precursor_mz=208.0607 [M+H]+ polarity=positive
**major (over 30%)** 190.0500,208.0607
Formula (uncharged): C10H9NO4. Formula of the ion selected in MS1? C10H10NO4+. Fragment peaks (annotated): 190.0500 C10H8NO3+. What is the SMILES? c1(-c2oc(C)cc2C(=O)O)cc(C)on1. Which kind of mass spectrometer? Orbitrap ID-X. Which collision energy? 20% (normalized).
